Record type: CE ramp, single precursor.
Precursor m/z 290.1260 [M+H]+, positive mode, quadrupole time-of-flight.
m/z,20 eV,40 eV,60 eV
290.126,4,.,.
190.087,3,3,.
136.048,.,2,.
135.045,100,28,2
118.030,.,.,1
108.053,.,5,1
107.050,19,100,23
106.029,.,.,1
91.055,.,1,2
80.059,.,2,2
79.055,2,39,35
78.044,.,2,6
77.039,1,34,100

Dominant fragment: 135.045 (C8H7O2+) at low energy, 77.039 (C6H5+) at high energy.
Interpreted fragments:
135.045 C8H7O2+; 107.050 C7H7O+; 79.055 C6H7+; 77.039 C6H5+
Molecular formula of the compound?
C13H15N5O3
What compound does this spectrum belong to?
4-(2-cyclopropylfuran-3-carbonyl)-2-(1H-1,2,3,4-tetrazol-5-yl)morpholine
SMILES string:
C1CC1c1occc1C(=O)N1CCOC(c2nnn[nH]2)C1
